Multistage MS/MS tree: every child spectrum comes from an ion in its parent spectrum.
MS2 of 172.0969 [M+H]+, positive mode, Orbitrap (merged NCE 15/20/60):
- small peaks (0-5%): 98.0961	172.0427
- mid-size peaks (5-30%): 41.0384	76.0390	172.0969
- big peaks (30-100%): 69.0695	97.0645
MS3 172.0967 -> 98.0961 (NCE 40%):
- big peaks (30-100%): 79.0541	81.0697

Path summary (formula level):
C8H14NO3+ -(C2H2O3)-> C6H12N+
Formula	C8H13NO3
Smiles	O=C(O)CNC(=O)C1CCCC1
